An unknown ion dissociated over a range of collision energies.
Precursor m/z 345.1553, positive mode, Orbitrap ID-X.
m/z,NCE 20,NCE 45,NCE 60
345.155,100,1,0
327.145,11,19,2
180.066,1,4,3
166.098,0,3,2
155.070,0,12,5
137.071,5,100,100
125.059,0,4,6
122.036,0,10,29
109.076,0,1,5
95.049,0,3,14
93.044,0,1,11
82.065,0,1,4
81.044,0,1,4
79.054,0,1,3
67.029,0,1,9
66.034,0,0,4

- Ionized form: [M+H]+
- What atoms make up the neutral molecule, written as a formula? C17H20N4O4
- What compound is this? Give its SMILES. COc1cc(NC(=O)c2cc(N3CCOCC3)ncn2)cc(OC)c1
